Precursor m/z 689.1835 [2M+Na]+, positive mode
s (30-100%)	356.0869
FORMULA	C16H19N3OS2
FRAGMENTS	356.0869 C16H19N3NaOS2+
INSTRUMENT	Bruker timsTOF Pro 2
COLLISION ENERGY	40 eV
CCS	262.5
